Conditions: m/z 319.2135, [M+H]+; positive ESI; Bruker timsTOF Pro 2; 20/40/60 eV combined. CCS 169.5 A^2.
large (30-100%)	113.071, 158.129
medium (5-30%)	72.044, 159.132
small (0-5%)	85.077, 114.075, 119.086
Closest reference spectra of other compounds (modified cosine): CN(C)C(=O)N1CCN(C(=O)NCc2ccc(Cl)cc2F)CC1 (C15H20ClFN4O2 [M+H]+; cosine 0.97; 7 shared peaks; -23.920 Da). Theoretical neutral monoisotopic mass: 318.2056. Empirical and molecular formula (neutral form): C17H26N4O2. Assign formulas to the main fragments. 158.129 C7H16N3O+; 113.071 C5H9N2O+; 85.077 C4H9N2+; 72.044 C3H6NO+. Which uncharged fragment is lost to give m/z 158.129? C10H11NO. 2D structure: Cc1cccc(CCNC(=O)N2CCN(C(=O)N(C)C)CC2)c1.
